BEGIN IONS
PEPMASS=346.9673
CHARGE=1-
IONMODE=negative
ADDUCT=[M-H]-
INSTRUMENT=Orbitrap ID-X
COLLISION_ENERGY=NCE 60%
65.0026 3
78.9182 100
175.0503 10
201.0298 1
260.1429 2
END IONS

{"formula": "C14H9BrN2O4", "smiles": "CN1C(=O)c2ccc(NC(=O)c3ccc(Br)o3)cc2C1=O"}
